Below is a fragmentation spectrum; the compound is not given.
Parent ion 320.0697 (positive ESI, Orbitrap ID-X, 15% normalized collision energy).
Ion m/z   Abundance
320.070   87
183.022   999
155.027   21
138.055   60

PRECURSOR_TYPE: [M+H]+
Which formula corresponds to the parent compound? C14H13N3O4S
What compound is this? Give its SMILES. Cc1cc(=O)nc(SCC(=O)Nc2ccc3c(c2)OCO3)[nH]1
